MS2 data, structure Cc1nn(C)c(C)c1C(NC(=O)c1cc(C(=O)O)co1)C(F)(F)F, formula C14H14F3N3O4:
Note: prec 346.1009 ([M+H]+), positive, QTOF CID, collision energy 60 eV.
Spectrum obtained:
Product m/z: 191.080; 171.074; 151.067; 150.054; 141.083; 139.004; 136.088; 136.044; 130.048; 120.993; 111.093; 109.028; 103.036; 92.998; 89.021; 83.030
RelativeIntensity: 72; 11; 3; 3; 100; 10; 3; 2; 4; 4; 4; 5; 2; 9; 5; 3
Ion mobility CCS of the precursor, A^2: 179.2
